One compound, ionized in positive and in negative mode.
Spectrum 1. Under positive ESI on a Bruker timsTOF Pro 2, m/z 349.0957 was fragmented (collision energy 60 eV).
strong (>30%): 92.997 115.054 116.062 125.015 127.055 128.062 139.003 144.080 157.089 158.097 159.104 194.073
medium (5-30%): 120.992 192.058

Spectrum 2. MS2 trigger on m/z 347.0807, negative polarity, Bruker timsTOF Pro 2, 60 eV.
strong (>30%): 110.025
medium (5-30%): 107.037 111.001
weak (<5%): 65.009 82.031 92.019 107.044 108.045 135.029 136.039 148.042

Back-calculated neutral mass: 348.0884 from 349.0957 as [M+H]+, 348.0880 from 347.0807 as [M-H]-.
Formula	C17H17ClN2O4
Fragments	from the [M+H]+ precursor, 158.097 C11H12N+, 139.003 C6H3O4+, 128.062 C10H8+, 116.062 C9H8+, 115.054 C9H7+
Smiles	CN1CCC(NC(=O)c2cc(C(=O)O)co2)C1c1ccc(Cl)cc1
